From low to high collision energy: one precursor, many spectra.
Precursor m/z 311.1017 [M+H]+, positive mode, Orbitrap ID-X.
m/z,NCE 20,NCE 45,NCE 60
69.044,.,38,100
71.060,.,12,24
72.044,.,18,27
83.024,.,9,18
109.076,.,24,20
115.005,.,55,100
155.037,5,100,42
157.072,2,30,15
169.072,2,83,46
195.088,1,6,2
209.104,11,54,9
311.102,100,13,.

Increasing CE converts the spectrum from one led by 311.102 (C12H16ClN6O2+) to one led by 69.044 (C3H5N2+).
Annotate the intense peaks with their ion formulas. 209.104 C9H13N4O2+; 169.072 C6H9N4O2+; 157.072 C5H9N4O2+; 155.037 C7H8ClN2+; 115.005 C4H4ClN2+; 109.076 C6H9N2+; 69.044 C3H5N2+
Molecular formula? C12H15ClN6O2
Write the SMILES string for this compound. COc1nc(OC)nc(N2CC(Cn3cc(Cl)cn3)C2)n1
